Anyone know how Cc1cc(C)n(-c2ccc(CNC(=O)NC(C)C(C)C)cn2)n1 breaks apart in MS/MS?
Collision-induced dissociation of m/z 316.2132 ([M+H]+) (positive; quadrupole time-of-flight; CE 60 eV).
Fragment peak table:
{m/z 78.0344, Int. 179 "C5H4N+"; m/z 105.0468, Int. 304 "C6H5N2+"; m/z 118.0659, Int. 265; m/z 130.0660, Int. 248; m/z 133.0403, Int. 368 "C7H5N2O+"; m/z 143.0725, Int. 575; m/z 144.0803, Int. 999; m/z 145.0788, Int. 611; m/z 146.0848, Int. 845; m/z 159.0934, Int. 970; m/z 185.0730, Int. 742 "C11H9N2O+"; m/z 186.0784, Int. 488; m/z 186.1032, Int. 248 "C11H12N3+"; m/z 187.1109, Int. 402; m/z 229.1092, Int. 611 "C12H13N4O+"}
